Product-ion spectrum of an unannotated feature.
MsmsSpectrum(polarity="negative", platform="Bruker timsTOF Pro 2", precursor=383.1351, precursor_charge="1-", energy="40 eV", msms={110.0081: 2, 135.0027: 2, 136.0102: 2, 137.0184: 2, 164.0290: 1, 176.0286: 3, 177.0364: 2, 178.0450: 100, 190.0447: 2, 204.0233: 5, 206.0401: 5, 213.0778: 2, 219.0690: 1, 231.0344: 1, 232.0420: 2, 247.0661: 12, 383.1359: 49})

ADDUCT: [M-H]-
FORMULA: C20H21FN4OS
SMILES: Cc1nc(N)c2c(C)c(C(=O)N3CCC(C)(c4cccc(F)c4)C3)sc2n1
NAME: 6-[3-(3-fluorophenyl)-3-methylpyrrolidine-1-carbonyl]-2,5-dimethylthieno[2,3-d]pyrimidin-4-amine
